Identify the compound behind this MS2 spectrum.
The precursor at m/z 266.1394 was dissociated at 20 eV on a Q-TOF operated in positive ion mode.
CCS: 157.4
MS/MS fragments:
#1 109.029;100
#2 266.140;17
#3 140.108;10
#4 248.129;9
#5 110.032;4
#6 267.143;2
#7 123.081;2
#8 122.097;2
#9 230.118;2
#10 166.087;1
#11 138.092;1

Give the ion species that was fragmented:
[M+H]+
What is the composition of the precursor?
C14H20NO4+
Which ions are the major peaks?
248.129 C14H18NO3+, 140.108 C8H14NO+, 109.029 C6H5O2+
What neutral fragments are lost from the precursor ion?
H2O (water) to 248.129
Deduce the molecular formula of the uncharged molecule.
C14H19NO4
Structural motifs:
carboxylic acid, amide, piperidine, furan
Top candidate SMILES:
Cc1ccc(C(=O)N2CCCCC2CCC(=O)O)o1
